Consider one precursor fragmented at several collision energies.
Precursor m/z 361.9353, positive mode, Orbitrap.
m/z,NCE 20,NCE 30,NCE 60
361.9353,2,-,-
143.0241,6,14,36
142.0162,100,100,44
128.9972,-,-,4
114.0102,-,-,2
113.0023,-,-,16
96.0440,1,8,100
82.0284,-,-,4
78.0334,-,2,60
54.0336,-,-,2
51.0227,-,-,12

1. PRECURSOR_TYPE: [M+H]+
2. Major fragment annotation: 142.0162 C5H5ClN3+; 78.0334 C5H4N+
3. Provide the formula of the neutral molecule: C11H9BrClN3O2S
4. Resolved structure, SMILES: O=S(=O)(NNc1cccc(Cl)n1)c1ccc(Br)cc1
